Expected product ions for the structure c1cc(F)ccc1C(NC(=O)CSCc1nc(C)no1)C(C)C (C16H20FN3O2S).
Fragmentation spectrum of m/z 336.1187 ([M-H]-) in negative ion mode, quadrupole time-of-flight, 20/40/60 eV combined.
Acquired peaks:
84.9989,7 C3H3NS-|97.0407,14 C4H5N2O-|102.0019,100 C3H4NOS-|109.0407,2|112.9818,4 C3HN2OS-|128.0051,10 C4H4N2OS-|208.1148,14 C12H15FNO-|238.0710,6 C12H13FNOS-|240.0864,10 C12H15FNOS-|247.1015,2|252.0865,14 C13H15FNOS-|295.0930,4|302.1312,4|336.1189,17 C16H19FN3O2S-
